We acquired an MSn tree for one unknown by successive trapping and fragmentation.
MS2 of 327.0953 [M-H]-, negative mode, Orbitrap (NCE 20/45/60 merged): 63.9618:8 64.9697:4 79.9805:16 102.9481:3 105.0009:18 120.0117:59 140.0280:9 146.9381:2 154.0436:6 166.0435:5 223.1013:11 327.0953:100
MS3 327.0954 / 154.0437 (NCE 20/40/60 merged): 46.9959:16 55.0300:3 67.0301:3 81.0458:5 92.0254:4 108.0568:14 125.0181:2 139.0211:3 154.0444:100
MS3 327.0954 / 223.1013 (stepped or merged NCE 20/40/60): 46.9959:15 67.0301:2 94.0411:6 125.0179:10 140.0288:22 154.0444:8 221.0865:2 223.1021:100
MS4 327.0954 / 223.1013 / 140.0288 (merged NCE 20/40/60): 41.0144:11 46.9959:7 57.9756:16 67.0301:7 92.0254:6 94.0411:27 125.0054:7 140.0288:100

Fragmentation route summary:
C13H19N4O2S2-, minus C7H11NO2S gives C6H8N3S-
C13H19N4O2S2-, minus C3H4O2S gives C10H15N4S-, minus C5H9N gives C5H6N3S-
FORMULA: C13H20N4O2S2
SMILES: n1c(N2CCCC(NS(=O)(=O)C3CC3)C2)ccnc1SC
